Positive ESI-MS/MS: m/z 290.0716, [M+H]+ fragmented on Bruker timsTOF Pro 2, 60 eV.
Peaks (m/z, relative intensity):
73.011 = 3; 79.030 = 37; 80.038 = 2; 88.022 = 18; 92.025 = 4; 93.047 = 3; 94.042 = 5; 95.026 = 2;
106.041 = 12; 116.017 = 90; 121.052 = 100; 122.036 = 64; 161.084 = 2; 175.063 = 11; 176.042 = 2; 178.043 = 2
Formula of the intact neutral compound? C12H11N5O2S. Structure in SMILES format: Cc1csc(=O)n1CCc1nc(-c2cnccn2)no1.
